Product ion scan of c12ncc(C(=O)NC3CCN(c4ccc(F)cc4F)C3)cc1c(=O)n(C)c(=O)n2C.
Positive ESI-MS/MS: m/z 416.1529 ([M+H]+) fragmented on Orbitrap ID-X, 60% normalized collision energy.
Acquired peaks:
105.0448 : 0.034
133.0397 : 0.088
140.0306 : 0.086 <C7H4F2N+>
142.0463 : 0.025 <C7H6F2N+>
161.0346 : 0.565 <C8H5N2O2+>
162.0664 : 0.047 <C8H8N3O+>
182.0777 : 0.050 <C10H10F2N+>
190.0612 : 0.201 <C9H8N3O2+>
208.0720 : 0.042
218.0561 : 1.000 <C10H8N3O3+>
